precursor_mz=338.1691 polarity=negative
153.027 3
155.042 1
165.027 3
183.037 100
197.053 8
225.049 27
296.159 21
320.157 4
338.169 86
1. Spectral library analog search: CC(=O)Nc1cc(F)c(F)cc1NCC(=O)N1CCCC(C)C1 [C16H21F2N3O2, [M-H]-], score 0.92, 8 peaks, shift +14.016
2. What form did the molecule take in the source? [M-H]-
3. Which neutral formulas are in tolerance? C17H23F2N3O2 (+1.6 ppm), C19H30ClNS (-7.0 ppm), C14H27F2N3O2S (-8.3 ppm); 32 CHNOPSFCl formulas within 10 ppm
4. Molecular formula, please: C17H23F2N3O2
5. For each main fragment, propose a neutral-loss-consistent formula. 296.159 C15H20F2N3O-, 225.049 C10H7F2N2O2-, 183.037 C8H5F2N2O-
6. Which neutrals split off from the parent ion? C2H2O (ketene) to 296.159
7. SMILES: CC(=O)Nc1cc(F)c(F)cc1NCC(=O)N1C(C)CCCC1C
8. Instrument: Bruker timsTOF Pro 2
9. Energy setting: 20 eV
10. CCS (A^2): 176.7
